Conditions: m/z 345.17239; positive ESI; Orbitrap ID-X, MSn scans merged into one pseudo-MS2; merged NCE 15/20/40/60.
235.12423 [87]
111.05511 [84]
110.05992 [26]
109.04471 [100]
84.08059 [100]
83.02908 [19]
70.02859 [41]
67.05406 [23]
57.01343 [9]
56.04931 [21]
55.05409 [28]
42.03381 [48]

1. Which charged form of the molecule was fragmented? [M+H]+
2. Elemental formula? C18H21FN4O2
3. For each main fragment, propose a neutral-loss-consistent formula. 235.12423 C13H16FN2O+, 109.04471 C7H6F+, 84.08059 C5H10N+
4. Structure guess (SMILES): Cc1nccc(OC2CCN(C(=O)NCc3ccc(F)cc3)CC2)n1
